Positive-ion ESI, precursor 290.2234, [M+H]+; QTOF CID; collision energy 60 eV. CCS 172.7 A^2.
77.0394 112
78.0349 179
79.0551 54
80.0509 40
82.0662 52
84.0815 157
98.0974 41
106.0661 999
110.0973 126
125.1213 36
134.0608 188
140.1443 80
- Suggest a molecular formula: C17H27N3O
- Can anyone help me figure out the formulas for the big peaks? 140.1443 C9H18N+; 134.0608 C8H8NO+; 110.0973 C7H12N+; 106.0661 C7H8N+; 84.0815 C5H10N+; 79.0551 C6H7+; 78.0349 C5H4N+; 77.0394 C6H5+
- Tentative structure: CC(C)CN1CCC(NC(=O)C(C)c2cccnc2)CC1
- State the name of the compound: N-[1-(2-methylpropyl)piperidin-4-yl]-2-(pyridin-3-yl)propanamide
